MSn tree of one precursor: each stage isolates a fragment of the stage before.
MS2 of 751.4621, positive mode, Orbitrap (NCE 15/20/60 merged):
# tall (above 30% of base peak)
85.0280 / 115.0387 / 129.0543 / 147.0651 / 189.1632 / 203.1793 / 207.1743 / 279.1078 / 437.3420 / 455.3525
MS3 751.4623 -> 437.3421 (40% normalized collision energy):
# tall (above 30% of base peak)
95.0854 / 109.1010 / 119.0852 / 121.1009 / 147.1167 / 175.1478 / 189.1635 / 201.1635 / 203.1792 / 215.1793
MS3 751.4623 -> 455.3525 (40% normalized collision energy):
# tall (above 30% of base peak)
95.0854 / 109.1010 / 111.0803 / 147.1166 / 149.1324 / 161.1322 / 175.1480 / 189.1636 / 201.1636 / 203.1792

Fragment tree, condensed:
C41H67O12+ -(C11H22O10)-> C30H45O2+
C41H67O12+ -(C11H20O9)-> C30H47O3+
Determine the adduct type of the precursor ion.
[M+H]+
Elemental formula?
C41H66O12
Class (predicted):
Prenol lipids / Triterpenoids
Name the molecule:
alpha-Hederin
Candidate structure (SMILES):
CC1OC(OC2C(OC3CCC4(C)C(CCC5(C)C4CC=C4C6CC(C)(C)CCC6(C(=O)O)CCC45C)C3(C)CO)OCC(O)C2O)C(O)C(O)C1O
Organisms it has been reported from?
Hedera helix, Kalopanax septemlobus, Hedera taurica, Acer pictum and 23 more
